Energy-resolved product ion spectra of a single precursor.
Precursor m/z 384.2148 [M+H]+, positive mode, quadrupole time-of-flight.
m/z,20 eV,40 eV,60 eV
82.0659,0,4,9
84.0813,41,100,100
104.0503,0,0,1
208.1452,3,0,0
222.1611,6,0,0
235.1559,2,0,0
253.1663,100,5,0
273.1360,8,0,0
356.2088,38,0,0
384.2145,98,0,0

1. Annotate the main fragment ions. 84.0813 C5H10N+
2. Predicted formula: C19H25N7O2
3. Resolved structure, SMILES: CN1CCCC1C(=O)N1CCN(C(=O)Cn2nnc(-c3ccccc3)n2)CC1
